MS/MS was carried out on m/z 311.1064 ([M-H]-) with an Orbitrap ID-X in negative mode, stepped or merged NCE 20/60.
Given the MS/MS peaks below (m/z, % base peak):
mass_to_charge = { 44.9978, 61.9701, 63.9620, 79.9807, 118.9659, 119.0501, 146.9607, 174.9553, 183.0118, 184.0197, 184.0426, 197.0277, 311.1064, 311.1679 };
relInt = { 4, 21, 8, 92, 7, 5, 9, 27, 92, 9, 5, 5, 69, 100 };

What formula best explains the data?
C14H20N2O4S
Structure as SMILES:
Cc1cc(S(N)(=O)=O)cc(C(=O)NCC2CCCO2)c1C
